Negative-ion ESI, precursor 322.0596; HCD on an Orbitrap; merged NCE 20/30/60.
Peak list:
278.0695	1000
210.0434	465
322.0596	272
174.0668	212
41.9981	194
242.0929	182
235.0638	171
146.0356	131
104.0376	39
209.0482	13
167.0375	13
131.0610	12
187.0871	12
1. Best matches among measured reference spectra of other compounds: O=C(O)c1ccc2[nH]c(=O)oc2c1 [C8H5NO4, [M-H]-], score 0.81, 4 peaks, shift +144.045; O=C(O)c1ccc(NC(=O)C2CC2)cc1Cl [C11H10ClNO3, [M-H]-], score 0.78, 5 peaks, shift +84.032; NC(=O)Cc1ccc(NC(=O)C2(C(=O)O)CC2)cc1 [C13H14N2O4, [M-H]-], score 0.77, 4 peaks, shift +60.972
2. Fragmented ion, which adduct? [M-H]-
3. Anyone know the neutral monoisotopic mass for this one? 323.0673
4. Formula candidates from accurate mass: C13H14N3O5P (-0.7 ppm), C14H14ClN3O4 (-1.3 ppm), C9H11F2N5O6 (-2.7 ppm), C15H15ClFN3S (+2.9 ppm), C7H19ClFN5O2S2 (+5.0 ppm); 36 CHNOPSFCl formulas within 5 ppm
5. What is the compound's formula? C14H14ClN3O4
6. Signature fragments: 41.9981 = cyanate
7. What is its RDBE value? 9
8. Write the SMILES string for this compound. O=C1NCCN1c1cc(NC(=O)C2(C(=O)O)CC2)ccc1Cl
